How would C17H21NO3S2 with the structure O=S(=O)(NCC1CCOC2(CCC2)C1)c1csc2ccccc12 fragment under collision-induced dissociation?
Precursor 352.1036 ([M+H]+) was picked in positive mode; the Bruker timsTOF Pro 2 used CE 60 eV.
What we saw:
> 30 %: 133.011 [C8H5S+] 89.039 149.006 121.011 77.039 [C6H5+]
5–30 %: 79.055 [C6H7+] 91.055 [C7H7+] 93.070 [C7H9+] 95.086 [C7H11+] 67.055 [C5H7+] 82.066 [C5H8N+] 140.107 [C8H14NO+]
≤ 5 %: 81.071 [C6H9+] 110.098 [C7H12N+] 68.052 105.071 [C8H9+]
